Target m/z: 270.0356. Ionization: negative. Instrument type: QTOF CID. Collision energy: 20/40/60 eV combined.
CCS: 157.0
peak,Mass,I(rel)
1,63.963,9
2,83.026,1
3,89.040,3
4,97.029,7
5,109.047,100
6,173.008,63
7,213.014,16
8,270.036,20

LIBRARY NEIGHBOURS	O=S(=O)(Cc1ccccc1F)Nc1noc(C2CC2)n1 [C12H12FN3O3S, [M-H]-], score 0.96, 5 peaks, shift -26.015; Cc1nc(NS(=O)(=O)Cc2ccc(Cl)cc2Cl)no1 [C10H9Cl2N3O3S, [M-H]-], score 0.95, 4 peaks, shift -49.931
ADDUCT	[M-H]-
CANDIDATE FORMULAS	C10H10FN3O3S (+0.7 ppm), C8H12F3N3S2 (+1.5 ppm), C13H6F5N (+3.1 ppm), C13H9N3O2S (+4.9 ppm); 35 CHNOPSFCl formulas within 10 ppm
FORMULA	C10H10FN3O3S
FRAGMENTS	173.008 C7H6FO2S-, 109.047 C7H6F-, 63.963 O2S-
SMILES	Cc1nc(NS(=O)(=O)Cc2cccc(F)c2)no1
